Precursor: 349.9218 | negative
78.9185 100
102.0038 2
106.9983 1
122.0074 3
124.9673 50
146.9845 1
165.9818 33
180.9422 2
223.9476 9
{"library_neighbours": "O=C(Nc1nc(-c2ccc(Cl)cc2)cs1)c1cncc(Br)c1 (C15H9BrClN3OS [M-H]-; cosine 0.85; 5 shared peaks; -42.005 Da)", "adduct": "[M-H]-", "neutral_mass": "350.9289", "formula": "C10H5BrF3N3OS", "diagnostic_ions": "78.9185 = bromide", "smiles": "O=C(Nc1nc(C(F)(F)F)cs1)c1cncc(Br)c1", "instrument": "Bruker timsTOF Pro 2", "collision_energy": "60 eV", "ccs": "159.8"}
